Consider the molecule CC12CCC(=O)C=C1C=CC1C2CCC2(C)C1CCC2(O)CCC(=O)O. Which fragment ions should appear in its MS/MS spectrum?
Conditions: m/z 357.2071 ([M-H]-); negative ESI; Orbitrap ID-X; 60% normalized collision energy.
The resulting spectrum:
data = [(71.050, 100), (123.081, 3), (145.065, 38), (173.096, 6), (229.159, 5), (241.159, 2), (283.169, 3), (313.216, 6)]
